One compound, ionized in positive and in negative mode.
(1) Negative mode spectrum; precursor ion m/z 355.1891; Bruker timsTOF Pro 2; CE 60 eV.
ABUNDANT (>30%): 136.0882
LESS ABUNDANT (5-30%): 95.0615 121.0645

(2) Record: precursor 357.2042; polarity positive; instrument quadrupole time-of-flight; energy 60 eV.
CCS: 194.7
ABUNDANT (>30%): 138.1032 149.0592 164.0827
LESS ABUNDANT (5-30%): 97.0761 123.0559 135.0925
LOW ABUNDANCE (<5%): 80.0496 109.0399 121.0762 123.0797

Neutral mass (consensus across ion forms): 356.1964 from 355.1891 as [M-H]-; 356.1969 from 357.2042 as [M+H]+
1. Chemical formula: C18H24N6O2
2. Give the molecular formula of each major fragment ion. from the [M-H]- precursor, 136.0882 C7H10N3-; 95.0615 C5H7N2-
3. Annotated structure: CCc1cc(NC(=O)C2CC(=O)N(C)C2c2cnn(C)c2C)nc(C)n1
